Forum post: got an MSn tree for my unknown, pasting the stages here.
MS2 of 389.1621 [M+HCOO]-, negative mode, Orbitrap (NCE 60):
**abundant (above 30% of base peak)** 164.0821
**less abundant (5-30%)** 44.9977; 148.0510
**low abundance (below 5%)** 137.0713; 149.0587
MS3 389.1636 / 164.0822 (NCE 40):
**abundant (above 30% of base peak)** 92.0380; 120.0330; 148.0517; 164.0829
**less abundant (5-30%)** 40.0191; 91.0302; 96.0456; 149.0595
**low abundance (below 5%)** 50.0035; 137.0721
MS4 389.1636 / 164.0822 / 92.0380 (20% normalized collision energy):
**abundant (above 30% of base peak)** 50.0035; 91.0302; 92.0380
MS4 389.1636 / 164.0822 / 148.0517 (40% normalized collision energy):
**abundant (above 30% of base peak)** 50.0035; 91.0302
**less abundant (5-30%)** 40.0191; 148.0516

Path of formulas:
C19H22FN4O4-, minus C11H12FNO3 gives C8H10N3O-, minus C3H6NO gives C5H4N2-
C19H22FN4O4-, minus C11H12FNO3 gives C8H10N3O-, minus CH4 gives C7H6N3O-
Which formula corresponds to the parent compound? C18H21FN4O2. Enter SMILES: Cc1cc(F)ccc1C(C)NC(=O)Nc1ccc(C(=O)N(C)C)cn1.
